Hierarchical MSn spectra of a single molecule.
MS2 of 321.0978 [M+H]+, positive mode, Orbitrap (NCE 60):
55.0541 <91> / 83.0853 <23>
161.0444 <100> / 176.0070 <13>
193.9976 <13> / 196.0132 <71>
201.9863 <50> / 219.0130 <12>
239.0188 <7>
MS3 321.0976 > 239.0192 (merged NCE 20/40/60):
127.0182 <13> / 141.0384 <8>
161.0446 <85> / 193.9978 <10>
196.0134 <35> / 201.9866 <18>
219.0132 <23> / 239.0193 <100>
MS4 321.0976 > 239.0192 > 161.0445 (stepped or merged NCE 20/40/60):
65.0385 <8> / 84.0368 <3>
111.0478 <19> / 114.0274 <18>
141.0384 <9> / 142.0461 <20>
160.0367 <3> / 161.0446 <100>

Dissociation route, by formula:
C14H17ClF3N2O+ -(C6H10)-> C8H7ClF3N2O+ -(CHClNO)-> C7H6F3N+
Question: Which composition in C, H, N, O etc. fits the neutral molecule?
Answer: C14H16ClF3N2O
Question: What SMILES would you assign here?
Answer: O=C(Nc1ccc(Cl)c(C(F)(F)F)c1)NC1CCCCC1
